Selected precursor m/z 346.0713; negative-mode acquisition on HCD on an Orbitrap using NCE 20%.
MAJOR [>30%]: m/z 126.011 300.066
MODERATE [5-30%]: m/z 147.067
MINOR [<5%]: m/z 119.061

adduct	[M+HCOO]-
candidate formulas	C14H12ClN5O (+0.2 ppm), C12H16FN3OS2 (+4.0 ppm), C12H11N7OS (-4.9 ppm); 25 CHNOPSFCl formulas within 5 ppm
formula	C14H12ClN5O
neutral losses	CH2O2 (formic acid from the adduct) to 300.066
groups	urea, benzene ring, aryl chloride
smiles	Cn1nnc2cc(NC(=O)Nc3ccc(Cl)cc3)ccc21
name	N-(4-chlorophenyl)-N'-(1-methyl-1H-1,2,3-benzotriazol-5-yl)urea
